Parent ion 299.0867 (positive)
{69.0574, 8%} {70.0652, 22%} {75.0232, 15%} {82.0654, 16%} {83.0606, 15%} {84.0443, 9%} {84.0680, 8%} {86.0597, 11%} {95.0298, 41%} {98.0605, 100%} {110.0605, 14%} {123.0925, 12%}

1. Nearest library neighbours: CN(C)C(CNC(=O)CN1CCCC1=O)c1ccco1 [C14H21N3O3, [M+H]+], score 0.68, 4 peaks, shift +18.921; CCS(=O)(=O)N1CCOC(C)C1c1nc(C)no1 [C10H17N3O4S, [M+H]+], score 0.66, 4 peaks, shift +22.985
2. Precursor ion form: [M+H]+
3. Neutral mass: 298.0787
4. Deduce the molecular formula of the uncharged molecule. C13H15FN2O3S
5. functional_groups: lactam; sulfonamide; benzene ring; piperazine; aryl fluoride
6. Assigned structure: O=C1CCC2CN(S(=O)(=O)c3ccccc3F)CCN12
7. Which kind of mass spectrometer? Bruker timsTOF Pro 2
8. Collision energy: 60 eV
9. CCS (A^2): 164.7
